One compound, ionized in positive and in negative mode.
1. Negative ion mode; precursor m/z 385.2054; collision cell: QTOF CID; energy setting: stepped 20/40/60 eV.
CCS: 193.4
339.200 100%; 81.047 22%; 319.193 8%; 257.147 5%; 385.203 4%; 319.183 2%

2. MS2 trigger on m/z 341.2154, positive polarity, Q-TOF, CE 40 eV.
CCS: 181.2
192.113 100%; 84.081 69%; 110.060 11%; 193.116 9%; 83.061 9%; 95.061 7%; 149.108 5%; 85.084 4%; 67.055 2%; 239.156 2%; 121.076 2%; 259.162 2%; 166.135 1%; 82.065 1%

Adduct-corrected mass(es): 340.2072 from 385.2054 as [M+HCOO]-; 340.2081 from 341.2154 as [M+H]+.
{"formula": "C17H26F2N4O", "fragments": "from the [M+H]+ precursor, 192.113 C10H14N3O+, 110.060 C6H8NO+, 95.061 C5H7N2+, 84.081 C5H10N+, 83.061 C4H7N2+", "smiles": "c1(C)cnn(C2CCCN(C(=O)NCC3CCC(F)(F)CC3)C2)c1"}
